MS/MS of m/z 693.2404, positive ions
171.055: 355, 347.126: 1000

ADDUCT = [2M+H]+
NEUTRAL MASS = 346.1178
FORMULA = C18H14N6O2
FRAGMENTS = 347.126 C18H15N6O2+, 171.055 C10H7N2O+
SMILES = O=C(Nc1ccc(-c2n[nH]c(=O)[nH]2)cc1)c1ccn(-c2ccccc2)n1
INSTRUMENT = Bruker timsTOF Pro 2
COLLISION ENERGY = stepped 20/40/60 eV
CCS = 239.7
